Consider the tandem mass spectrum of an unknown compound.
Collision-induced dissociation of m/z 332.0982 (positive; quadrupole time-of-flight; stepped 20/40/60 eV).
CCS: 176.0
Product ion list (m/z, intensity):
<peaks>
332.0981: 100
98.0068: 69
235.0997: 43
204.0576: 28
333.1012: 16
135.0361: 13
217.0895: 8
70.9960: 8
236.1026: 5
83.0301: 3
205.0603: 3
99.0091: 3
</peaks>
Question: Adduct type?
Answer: [M+H]+
Question: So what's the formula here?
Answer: C15H14FN5OS
Question: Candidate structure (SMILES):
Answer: Cc1nc(C(=O)N(C)Cc2cscn2)nn1-c1ccc(F)cc1
Question: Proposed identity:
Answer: 1-(4-fluorophenyl)-N,5-dimethyl-N-[(1,3-thiazol-4-yl)methyl]-1H-1,2,4-triazole-3-carboxamide
